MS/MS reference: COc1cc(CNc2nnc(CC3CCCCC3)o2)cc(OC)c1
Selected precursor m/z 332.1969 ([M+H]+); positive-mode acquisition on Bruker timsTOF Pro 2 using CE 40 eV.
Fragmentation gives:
77.0388 4
91.0545 7
108.0572 2
121.0652 9
151.0760 100
CCS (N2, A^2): 187.2
